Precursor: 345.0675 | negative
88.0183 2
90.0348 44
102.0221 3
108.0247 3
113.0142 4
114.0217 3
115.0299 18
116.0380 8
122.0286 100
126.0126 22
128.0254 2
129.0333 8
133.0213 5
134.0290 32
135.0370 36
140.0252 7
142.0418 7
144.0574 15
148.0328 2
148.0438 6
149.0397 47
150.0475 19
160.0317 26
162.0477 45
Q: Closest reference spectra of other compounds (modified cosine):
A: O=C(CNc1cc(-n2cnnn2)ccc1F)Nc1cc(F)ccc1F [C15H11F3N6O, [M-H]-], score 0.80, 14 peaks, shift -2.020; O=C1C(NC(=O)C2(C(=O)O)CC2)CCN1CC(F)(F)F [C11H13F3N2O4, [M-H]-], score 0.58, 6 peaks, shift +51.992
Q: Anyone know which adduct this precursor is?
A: [M-H]-
Q: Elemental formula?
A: C15H12ClFN6O
Q: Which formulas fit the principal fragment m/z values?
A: 148.0438 C8H5FN2-, 135.0370 C7H4FN2-, 108.0247 C6H3FN-, 90.0348 C6H4N-
Q: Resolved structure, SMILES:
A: O=C(CNc1cc(-n2cnnn2)ccc1F)Nc1ccccc1Cl
Q: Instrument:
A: Bruker timsTOF Pro 2
Q: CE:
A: 60 eV
Q: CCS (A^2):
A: 179.5
